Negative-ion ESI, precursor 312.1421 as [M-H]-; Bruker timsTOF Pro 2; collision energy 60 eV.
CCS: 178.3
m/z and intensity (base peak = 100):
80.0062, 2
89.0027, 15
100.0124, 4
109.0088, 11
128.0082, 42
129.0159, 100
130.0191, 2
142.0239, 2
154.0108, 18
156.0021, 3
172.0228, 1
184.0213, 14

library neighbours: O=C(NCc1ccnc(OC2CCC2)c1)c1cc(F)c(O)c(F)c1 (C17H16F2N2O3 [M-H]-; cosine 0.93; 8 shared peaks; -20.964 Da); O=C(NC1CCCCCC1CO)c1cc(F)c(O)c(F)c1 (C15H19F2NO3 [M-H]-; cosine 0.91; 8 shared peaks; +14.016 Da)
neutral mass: 313.1489
formula: C16H21F2NO3
smiles: O=C(NCCCC1CCCCC1O)c1cc(F)c(O)c(F)c1
